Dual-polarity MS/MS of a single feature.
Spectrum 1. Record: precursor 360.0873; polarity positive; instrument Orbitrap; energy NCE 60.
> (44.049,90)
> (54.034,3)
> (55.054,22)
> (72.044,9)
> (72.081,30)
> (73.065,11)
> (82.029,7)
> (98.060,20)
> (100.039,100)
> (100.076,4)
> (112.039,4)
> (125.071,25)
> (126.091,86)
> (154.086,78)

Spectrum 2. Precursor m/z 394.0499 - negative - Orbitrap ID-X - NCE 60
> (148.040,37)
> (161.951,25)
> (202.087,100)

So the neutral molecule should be 359.0800 from 360.0873 as [M+H]+, 359.0805 from 394.0499 as [M+Cl]-.
Molecular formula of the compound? C15H19Cl2N3O3. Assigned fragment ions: from the [M+Cl]- precursor, 161.951 C5H2Cl2NO-, 148.040 C8H6NO2-. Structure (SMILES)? CN1CC(C(=O)NC(C)(C)COc2ncc(Cl)cc2Cl)CC1=O.
